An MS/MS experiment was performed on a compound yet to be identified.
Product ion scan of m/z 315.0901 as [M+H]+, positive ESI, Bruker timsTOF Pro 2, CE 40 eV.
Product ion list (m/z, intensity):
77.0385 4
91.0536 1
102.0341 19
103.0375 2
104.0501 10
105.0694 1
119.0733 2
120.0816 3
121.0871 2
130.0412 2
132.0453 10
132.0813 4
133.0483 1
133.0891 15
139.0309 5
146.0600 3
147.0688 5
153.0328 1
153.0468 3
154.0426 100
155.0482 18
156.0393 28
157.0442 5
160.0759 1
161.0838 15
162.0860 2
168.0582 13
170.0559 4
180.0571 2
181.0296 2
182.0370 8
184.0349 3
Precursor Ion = C17H16ClN2O2+
Formula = C17H15ClN2O2
Groups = amide; nitrile; benzene ring; aryl chloride
Smiles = Cc1cc(Cl)cc(C)c1NC(=O)COc1ccc(C#N)cc1
